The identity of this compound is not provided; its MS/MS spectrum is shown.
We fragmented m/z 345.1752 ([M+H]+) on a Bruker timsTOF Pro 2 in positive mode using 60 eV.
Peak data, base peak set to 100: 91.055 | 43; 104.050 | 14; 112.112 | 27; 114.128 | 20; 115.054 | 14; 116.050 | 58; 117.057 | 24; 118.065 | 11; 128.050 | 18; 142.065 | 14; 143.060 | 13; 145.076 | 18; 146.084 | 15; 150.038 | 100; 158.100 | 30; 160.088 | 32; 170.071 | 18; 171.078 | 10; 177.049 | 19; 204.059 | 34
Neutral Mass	344.1671
Precursor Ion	C18H25N4OS+
Formula	C18H24N4OS
Smiles	Cc1ccccc1-n1cnnc1SCC(=O)N1CC(C)CC(C)C1
